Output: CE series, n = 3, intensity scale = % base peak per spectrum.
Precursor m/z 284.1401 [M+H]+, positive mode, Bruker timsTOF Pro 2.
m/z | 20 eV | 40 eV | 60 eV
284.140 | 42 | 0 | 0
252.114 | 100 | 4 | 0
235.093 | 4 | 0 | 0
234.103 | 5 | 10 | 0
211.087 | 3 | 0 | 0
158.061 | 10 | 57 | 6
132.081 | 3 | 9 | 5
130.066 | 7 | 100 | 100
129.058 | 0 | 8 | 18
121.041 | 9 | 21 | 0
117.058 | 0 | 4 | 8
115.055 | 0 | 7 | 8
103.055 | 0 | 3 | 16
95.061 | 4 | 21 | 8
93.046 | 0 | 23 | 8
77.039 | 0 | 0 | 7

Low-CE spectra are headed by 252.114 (C15H14N3O+); high-CE spectra are headed by 130.066 (C9H8N+).
Q: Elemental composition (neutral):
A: C16H17N3O2
Q: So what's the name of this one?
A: 3-methoxy-1-(6-methylpyridazine-3-carbonyl)-1,2,3,4-tetrahydroquinoline
Q: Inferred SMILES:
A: COC1Cc2ccccc2N(C(=O)c2ccc(C)nn2)C1
